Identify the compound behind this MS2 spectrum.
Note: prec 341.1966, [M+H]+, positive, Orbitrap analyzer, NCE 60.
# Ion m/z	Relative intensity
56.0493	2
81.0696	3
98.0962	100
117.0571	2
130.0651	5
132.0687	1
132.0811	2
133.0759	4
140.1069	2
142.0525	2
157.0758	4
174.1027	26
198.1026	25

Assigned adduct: [M+H]+. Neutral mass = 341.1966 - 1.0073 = 340.1893 Da.
5 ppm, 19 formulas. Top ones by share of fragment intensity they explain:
C14H25ClN8 +0.7 ppm, 80%
C19H24N4O2 -1.8 ppm, 99%
C10H26FN8O2P -2.1 ppm, 92%
C12H21FN10O +2.8 ppm, 85%
C12H24N10S -3.8 ppm, 83%
C19H24N4O2 (-1.8 ppm, RDBE 10) gives the best fit to the product ions.
How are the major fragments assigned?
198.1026 C12H12N3+, loss of C7H13NO2
174.1027 C10H12N3+, loss of C9H13NO2
157.0758 C10H9N2+, loss of C9H16N2O2
98.0962 C6H12N+, loss of C13H13N3O2
In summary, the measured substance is CC(=O)NC1(C(=O)Nc2cc(C)n(-c3ccccc3)n2)CCCCC1, of composition C19H24N4O2.
